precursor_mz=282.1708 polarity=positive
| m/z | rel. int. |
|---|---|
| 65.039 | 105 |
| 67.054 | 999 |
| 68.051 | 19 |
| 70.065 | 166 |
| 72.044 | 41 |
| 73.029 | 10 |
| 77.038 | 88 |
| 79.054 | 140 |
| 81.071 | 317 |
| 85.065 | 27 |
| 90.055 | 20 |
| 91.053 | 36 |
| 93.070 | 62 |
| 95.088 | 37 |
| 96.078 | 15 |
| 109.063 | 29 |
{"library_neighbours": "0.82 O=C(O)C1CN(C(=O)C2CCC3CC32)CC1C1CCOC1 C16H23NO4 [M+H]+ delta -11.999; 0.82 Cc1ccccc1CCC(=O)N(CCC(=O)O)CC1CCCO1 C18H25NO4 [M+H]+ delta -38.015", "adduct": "[M+H]+", "formula": "C15H23NO4", "fragments": "81.071 C6H9+, 70.065 C4H8N+, 67.054 C5H7+", "smiles": "C1(N(CCC(=O)O)C(=O)CC2C=CCC2)CCOCC1", "name": "3-[2-(cyclopent-2-en-1-yl)-N-(oxan-4-yl)acetamido]propanoic acid", "instrument": "Bruker timsTOF Pro 2", "collision_energy": "60 eV", "ccs": "164.6"}
